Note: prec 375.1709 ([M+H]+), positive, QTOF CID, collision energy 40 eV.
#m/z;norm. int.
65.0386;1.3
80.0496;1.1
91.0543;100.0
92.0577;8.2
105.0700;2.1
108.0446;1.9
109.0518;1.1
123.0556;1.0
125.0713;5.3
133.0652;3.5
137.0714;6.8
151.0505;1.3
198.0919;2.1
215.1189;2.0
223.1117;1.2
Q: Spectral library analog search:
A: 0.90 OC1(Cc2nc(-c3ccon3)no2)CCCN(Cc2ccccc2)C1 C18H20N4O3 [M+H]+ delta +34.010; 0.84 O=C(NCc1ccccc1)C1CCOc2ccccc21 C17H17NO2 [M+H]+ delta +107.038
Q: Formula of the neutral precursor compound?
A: C23H22N2O3
Q: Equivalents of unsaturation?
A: 14
Q: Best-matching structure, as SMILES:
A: O=C(NCc1ccnc(OCc2ccccc2)c1)C1COc2ccccc2C1
